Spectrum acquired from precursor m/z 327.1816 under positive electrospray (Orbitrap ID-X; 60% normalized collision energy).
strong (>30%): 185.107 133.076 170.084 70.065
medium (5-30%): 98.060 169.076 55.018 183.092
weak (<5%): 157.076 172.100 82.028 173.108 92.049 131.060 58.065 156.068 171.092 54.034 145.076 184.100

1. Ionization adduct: [M+H]+
2. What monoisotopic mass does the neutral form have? 326.1743
3. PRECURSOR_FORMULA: C18H23N4O2+
4. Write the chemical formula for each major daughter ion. 185.107 C12H13N2+, 170.084 C11H10N2+, 133.076 C8H9N2+
5. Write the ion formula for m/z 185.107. C12H13N2+
6. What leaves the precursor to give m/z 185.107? C6H10N2O2
7. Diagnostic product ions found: 70.065 = pyrrolinium (proline/pyrrolidine immonium)
8. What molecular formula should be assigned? C18H22N4O2
9. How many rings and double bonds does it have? 10
10. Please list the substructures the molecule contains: amide; lactam; benzene ring; pyrrolidine; imidazole
11. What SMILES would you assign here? Cn1c(C2CCCN2C(=O)C2CCCC(=O)N2)nc2ccccc21
